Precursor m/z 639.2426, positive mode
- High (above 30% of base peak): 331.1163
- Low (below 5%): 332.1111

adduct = [2M+Na]+
neutral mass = 308.1273
formula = C17H16N4O2
instrument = Bruker timsTOF Pro 2
collision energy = 20 eV
ccs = 242.9
